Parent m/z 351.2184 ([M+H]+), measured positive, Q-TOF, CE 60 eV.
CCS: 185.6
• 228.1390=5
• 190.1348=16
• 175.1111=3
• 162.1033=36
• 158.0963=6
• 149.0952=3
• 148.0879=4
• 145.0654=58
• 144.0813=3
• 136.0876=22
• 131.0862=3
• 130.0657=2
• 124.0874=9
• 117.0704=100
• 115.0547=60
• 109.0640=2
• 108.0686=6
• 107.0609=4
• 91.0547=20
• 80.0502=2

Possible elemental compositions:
C21H26N4O (+1.3 ppm), C17H31FO6 (+1.9 ppm), C21H34S2 (+2.7 ppm), C19H31N2O2P (-3.4 ppm), C11H27FN10S (-3.9 ppm); 28 CHNOPSFCl formulas within 10 ppm
What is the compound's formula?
C21H26N4O
Any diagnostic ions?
91.0547 = benzyl/tropylium
Functional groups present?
amide, benzene ring, piperidine, pyrimidine
Assigned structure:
CCc1cc(N2CCCC(NC(=O)c3cccc4c3CCC4)C2)ncn1
